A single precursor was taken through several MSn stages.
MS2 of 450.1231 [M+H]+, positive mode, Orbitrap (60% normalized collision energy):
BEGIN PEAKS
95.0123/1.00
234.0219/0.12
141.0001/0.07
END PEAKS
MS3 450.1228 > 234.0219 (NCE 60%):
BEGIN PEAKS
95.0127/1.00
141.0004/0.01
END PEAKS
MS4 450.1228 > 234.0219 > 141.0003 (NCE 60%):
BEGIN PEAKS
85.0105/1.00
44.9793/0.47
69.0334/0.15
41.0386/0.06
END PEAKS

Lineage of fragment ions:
C22H20N5O4S+ -(C11H12N4O)-> C11H8NO3S+
1. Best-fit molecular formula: C22H19N5O4S
2. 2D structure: o1cccc1C(=O)Nc1cc(C)c(C(=O)NC(C(=O)Nc2cn[nH]c2)c2ccccc2)s1
